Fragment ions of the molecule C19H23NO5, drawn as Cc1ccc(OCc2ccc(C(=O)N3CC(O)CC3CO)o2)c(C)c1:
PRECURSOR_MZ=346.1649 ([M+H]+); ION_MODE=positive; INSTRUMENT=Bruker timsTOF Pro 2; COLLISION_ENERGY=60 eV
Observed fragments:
30-100%: 80.026 [C5H4O+], 81.033 [C5H5O+], 108.021 [C6H4O2+], 158.073 [C11H10O+], 173.097 [C12H13O+]. 5-30%: 77.038 [C6H5+], 79.054 [C6H7+], 82.065 [C5H8N+], 97.029 [C5H5O2+], 100.076 [C5H10NO+], 105.070 [C8H9+], 115.055 [C9H7+], 129.071, 130.078, 157.065 [C11H9O+], 207.089 [C11H13NO3+].
